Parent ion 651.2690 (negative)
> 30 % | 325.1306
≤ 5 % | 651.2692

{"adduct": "[2M-H]-", "formula": "C17H18N4O3", "instrument": "Bruker timsTOF Pro 2", "collision_energy": "20 eV", "ccs": "248.5"}
